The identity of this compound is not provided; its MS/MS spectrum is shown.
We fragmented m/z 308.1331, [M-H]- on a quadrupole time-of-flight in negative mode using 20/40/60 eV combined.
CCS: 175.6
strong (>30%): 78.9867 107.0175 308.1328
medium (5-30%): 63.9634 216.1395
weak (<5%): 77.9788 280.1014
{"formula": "C16H23NO3S", "smiles": "CCS(=O)(=O)CC(=O)NC(c1ccccc1)C1CCCC1"}
